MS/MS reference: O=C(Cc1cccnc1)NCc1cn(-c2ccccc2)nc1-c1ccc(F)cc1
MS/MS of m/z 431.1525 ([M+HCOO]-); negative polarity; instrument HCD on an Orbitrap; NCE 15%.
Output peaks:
44.9976	100
92.0500	4
292.0891	3
385.1470	81
